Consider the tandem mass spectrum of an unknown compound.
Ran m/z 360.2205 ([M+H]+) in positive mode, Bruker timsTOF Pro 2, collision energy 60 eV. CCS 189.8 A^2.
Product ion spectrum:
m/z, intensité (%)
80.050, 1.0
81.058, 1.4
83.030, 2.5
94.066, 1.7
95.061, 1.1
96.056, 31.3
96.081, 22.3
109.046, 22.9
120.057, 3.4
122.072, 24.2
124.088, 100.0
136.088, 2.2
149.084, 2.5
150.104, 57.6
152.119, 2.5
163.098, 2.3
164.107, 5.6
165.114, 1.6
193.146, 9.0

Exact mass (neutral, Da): 359.2121
The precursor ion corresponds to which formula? C19H27FN5O+
Peak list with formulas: 164.107 C10H14NO+, 109.046 C7H6F+, 96.081 C6H10N+
Which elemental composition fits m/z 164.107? C10H14NO+
What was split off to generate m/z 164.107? C9H13FN4
Key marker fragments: 109.046 = fluorobenzyl
Candidate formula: C19H26FN5O
Rings/DBs: 9
Groups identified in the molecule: amide; tertiary amine; benzene ring; piperidine; aryl fluoride
Putative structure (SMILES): CCn1cnnc1C1CCCN(CC(=O)N(C)Cc2ccc(F)cc2)C1
